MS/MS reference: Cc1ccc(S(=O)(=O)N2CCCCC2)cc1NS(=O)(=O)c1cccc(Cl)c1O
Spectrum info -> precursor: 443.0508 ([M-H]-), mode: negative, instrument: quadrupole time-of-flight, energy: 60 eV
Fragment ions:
+++ (> 30 %): 125.988, 126.996 [C6H4ClO-], 141.983
++ (5–30 %): 189.950 [C6H3ClO3S-], 190.958 [C6H4ClO3S-], 295.009
+ (≤ 5 %): 120.045
Ion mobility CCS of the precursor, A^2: 191.4
